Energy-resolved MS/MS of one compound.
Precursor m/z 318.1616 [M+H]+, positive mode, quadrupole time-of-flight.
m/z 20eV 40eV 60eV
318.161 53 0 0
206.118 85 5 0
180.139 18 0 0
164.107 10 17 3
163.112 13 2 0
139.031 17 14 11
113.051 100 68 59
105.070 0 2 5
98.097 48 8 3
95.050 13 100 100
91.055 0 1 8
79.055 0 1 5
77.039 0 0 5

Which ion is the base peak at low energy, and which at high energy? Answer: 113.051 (C5H6FN2+) and 95.050 (C6H7O+), respectively.
Question: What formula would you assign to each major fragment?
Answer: 206.118 C12H16NO2+; 180.139 C11H18NO+; 164.107 C10H14NO+; 163.112 C11H15O+; 139.031 C6H4FN2O+; 113.051 C5H6FN2+; 98.097 C6H12N+; 95.050 C6H7O+
Question: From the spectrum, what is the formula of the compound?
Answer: C17H20FN3O2
Question: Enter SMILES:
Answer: C1CN(C(=O)Nc2ccncc2F)C(c2ccc(C)o2)CC1C
